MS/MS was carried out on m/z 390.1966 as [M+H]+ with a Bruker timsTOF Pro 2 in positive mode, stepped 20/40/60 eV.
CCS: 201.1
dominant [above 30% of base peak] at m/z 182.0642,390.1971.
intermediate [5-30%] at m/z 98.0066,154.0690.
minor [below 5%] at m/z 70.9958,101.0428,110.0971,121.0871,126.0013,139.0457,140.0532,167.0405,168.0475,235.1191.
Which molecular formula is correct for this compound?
C19H27N5O2S
For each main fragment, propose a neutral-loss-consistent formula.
182.0642 C9H12NOS+; 154.0690 C8H12NS+; 140.0532 C7H10NS+; 126.0013 C5H4NOS+; 98.0066 C4H4NS+
SMILES:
CC(=O)NC1CN(C(=O)c2sc(C(C)(C)C)nc2C)CC1c1ccnn1C
